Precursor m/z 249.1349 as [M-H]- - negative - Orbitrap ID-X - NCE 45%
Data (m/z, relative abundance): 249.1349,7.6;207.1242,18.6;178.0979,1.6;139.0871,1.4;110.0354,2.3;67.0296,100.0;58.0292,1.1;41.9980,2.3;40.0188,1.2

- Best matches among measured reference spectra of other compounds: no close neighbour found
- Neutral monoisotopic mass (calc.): 250.1430
- Possible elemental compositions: C7H19ClN8 (+0.2 ppm), C12H26OS2 (-1.3 ppm), C11H22O6 (+2.2 ppm), C12H18N4O2 (-3.2 ppm)
- What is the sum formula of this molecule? C12H18N4O2
- Formula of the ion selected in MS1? C12H17N4O2-
- Formula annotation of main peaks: 207.1242 C10H15N4O-; 67.0296 C3H3N2-
- What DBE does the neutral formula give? 6
- Give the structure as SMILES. N1(C(C)=O)CCC(NC(=O)c2cnc[nH]2)C(C)C1
